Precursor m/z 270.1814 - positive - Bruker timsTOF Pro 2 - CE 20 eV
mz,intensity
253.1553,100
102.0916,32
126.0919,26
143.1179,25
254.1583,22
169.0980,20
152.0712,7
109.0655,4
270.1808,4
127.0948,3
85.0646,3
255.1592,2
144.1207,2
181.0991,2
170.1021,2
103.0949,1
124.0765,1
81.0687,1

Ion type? [M+H]+. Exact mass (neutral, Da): 269.1739. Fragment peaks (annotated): 253.1553 C13H21N2O3+; 169.0980 C8H13N2O2+; 143.1179 C7H15N2O+; 126.0919 C7H12NO+; 102.0916 C5H12NO+. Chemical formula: C13H23N3O3. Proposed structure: NC(=O)C1CCCCC1NC(=O)NCC1CCCO1. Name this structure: 2-({[(oxolan-2-yl)methyl]carbamoyl}amino)cyclohexane-1-carboxamide.
